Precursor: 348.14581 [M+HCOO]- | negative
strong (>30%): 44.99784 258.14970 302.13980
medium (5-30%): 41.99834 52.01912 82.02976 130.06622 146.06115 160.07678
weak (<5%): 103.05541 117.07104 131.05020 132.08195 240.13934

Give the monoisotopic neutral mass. 303.1471. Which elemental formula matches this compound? C17H21NO4. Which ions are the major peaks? 302.13980 C17H20NO4-, 258.14970 C16H20NO2-, 44.99784 CHO2-. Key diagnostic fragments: 41.99834 = cyanate. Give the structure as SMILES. c12ccccc1C(=O)OC(C(=O)NCC1(O)CCCCC1)C2. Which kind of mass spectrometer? Orbitrap ID-X, MSn scans merged into one pseudo-MS2. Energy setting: NCE 15/20/40/60 merged.
